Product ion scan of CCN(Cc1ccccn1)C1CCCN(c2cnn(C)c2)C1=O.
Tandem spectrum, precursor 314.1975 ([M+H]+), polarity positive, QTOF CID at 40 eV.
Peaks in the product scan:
strong (>30%): 150.103 [C8H12N3+]
medium (5-30%): 92.050 [C6H6N+] 107.061 [C6H7N2+] 108.058 111.092 [C6H11N2+] 135.092 [C8H11N2+] 165.114 [C8H13N4+] 193.109 [C9H13N4O+] 221.140 [C11H17N4O+]
weak (<5%): 112.099 [C6H12N2+] 189.139 [C12H17N2+] 193.145 [C10H17N4+]
Collision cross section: 175.4
